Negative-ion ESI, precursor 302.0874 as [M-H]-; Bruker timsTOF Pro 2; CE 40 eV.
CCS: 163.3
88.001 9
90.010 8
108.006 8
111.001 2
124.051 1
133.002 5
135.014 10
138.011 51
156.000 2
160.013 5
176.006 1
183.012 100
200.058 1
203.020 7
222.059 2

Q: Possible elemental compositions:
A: C11H12F3N5O2 (+1.2 ppm), C6H13ClF3N9 (+4.0 ppm), C9H18FNO9 (-6.2 ppm); 43 CHNOPSFCl formulas within 10 ppm
Q: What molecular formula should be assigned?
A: C11H12F3N5O2
Q: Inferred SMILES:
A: CC(=O)NC(C)(C)c1noc(-c2[nH]ncc2C(F)(F)F)n1
